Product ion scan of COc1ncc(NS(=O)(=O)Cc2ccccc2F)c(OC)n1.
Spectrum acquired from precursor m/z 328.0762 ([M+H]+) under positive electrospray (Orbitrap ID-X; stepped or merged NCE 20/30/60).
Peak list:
strong (>30%): 97.0393 126.0660 155.0687 328.0758
medium (5-30%): 109.0446 140.0453 202.0280 264.1142
